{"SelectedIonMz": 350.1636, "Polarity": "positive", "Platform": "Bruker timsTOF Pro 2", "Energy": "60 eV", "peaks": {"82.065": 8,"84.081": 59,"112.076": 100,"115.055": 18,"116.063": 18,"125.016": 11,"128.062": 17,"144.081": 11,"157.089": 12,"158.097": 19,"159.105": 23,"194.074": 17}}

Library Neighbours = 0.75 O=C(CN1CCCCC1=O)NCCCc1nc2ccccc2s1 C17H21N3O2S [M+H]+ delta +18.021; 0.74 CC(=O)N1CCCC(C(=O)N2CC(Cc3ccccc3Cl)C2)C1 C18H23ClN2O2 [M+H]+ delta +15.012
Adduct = [M+H]+
Formula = C18H24ClN3O2
Precursor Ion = C18H25ClN3O2+
Fragments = 159.105 C11H13N+, 158.097 C11H12N+, 115.055 C9H7+, 112.076 C6H10NO+, 84.081 C5H10N+
Groups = amide, lactam, tertiary amine, benzene ring, pyrrolidine, aryl chloride
Smiles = c1cc(Cl)ccc1C1C(NC(=O)C2CCCC(=O)N2C)CCN1C
